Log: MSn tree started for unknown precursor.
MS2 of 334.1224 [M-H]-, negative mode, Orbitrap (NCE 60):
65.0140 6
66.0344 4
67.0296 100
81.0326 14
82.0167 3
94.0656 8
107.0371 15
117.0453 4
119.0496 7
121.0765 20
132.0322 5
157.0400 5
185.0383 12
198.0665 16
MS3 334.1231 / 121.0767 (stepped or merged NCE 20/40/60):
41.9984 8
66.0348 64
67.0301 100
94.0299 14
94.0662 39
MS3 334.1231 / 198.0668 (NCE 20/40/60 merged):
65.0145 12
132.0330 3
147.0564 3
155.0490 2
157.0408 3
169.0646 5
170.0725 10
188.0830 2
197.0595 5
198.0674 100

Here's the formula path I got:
C16H20N3O3S-, minus C9H11NO3S gives C7H9N2-
- Composition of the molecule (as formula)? C16H21N3O3S
- Any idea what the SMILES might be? CC(C)Oc1ccccc1NS(=O)(=O)c1ccnn1C1CCC1
